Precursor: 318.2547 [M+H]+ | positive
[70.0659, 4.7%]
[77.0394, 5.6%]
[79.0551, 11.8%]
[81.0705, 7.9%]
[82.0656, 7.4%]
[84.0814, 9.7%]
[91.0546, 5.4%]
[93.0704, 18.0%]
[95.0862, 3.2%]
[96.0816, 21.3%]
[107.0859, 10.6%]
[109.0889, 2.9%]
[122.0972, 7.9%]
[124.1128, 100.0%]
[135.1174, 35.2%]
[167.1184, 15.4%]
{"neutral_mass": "317.2467", "formula": "C19H31N3O", "fragments": "167.1184 C9H15N2O+, 135.1174 C10H15+, 124.1128 C8H14N+, 96.0816 C6H10N+, 93.0704 C7H9+", "diagnostic_ions": "84.0814 = tetrahydropyridinium (piperidine type)", "smiles": "O=C(NC1CCN(C2CC2)CC1)NC1C2CC3CC(C2)CC1C3", "instrument": "Bruker timsTOF Pro 2", "collision_energy": "60 eV", "ccs": "183.8"}
